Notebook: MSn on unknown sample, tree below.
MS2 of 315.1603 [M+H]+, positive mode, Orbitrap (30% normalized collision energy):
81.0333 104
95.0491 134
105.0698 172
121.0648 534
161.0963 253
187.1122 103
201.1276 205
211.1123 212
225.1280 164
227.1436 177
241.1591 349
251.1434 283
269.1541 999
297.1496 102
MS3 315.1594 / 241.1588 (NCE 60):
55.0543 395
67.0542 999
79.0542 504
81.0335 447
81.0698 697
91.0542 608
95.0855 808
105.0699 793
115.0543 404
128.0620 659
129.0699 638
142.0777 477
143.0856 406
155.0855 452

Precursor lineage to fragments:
C19H23O4+, minus C2H2O3 gives C17H21O+
Q: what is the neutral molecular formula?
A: C19H22O4
Q: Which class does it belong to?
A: Prenol lipids / Diterpenoids
Q: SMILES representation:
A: C1CC(C)C2(COC(c3ccoc3)C2=O)C2CC(=O)C=C(C)C12
Q: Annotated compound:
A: cis-Dehydrocrotonin
